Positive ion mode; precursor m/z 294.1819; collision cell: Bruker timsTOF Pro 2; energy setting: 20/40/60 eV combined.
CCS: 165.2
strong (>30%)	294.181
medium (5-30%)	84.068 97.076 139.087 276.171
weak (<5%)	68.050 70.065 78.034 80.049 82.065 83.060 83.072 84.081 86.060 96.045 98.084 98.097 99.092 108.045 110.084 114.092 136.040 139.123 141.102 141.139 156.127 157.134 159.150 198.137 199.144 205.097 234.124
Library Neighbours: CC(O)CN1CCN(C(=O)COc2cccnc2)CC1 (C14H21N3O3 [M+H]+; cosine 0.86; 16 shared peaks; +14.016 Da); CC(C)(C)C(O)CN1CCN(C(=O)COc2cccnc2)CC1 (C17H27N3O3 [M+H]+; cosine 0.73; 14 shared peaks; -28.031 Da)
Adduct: [M+H]+
Formula: C15H23N3O3
Fragments: 276.171 C15H22N3O2+; 234.124 C12H16N3O2+; 139.087 C7H11N2O+; 97.076 C5H9N2+; 84.068 C4H8N2+
Smiles: CCC(O)CN1CCN(C(=O)COc2cccnc2)CC1
